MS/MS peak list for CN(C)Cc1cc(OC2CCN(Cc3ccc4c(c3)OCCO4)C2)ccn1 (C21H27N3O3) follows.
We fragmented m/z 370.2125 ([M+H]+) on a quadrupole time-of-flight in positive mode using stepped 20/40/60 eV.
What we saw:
abundant (above 30% of base peak): 149.0602	218.1180. less abundant (5-30%): 123.0445	189.0915	370.2129. low abundance (below 5%): 77.0392	91.0549	105.0340	121.0653	131.0496	153.1026.
CCS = 190.8
